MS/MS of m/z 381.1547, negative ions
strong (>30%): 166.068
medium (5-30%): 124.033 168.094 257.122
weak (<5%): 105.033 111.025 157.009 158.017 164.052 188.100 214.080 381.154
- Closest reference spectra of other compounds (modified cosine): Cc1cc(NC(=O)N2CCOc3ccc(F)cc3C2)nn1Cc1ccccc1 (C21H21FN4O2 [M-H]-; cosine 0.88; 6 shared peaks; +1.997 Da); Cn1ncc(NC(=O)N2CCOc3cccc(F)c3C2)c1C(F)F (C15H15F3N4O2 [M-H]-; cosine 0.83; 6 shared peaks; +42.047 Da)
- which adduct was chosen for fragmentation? [M-H]-
- Neutral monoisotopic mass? 382.1617
- Formula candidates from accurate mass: C18H21F3N4O2 (+0.8 ppm), C11H21F3N10S (-1.0 ppm), C18H29F3OS2 (+2.1 ppm); 92 CHNOPSFCl formulas within 10 ppm
- Composition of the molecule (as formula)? C18H21F3N4O2
- Major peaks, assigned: 257.122 C11H15F2N4O-; 168.094 C8H11FN3-; 166.068 C9H9FNO-
- Resolved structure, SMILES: CC(C)Cn1cc(NC(=O)N2CCOc3cc(F)ccc3C2)c(C(F)F)n1
- Instrument: Bruker timsTOF Pro 2
- Collision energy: 20/40/60 eV combined
- Collision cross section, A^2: 191.7
